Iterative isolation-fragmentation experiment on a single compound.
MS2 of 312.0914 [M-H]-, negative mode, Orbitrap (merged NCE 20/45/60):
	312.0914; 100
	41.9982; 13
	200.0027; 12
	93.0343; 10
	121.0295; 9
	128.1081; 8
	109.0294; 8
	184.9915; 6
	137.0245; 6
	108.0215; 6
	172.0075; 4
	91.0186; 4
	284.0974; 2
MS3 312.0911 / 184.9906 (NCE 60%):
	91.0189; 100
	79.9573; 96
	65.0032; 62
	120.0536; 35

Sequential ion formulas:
C14H18NO5S-, minus C7H13NO gives C7H5O4S-
Q: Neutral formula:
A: C14H19NO5S
Q: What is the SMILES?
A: CC(C)C(C)CC(=O)NS(=O)(=O)c1ccc2c(c1)OCO2
